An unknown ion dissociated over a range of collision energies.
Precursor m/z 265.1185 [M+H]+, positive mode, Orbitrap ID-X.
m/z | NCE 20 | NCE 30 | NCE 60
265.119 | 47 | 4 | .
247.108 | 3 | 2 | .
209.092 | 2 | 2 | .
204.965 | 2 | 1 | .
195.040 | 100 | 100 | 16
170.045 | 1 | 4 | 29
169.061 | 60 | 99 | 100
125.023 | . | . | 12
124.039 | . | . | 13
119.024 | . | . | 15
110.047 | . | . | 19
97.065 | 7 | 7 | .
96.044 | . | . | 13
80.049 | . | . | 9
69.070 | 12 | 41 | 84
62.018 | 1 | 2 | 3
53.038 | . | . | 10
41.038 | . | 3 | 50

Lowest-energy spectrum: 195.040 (C8H7N2O4+) on top. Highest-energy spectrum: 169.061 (C7H9N2O3+) on top.
Question: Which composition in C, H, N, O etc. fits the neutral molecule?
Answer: C13H16N2O4
Question: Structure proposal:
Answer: COC(=O)c1cnc(NC(=O)C(C)C2CC2)c(O)c1
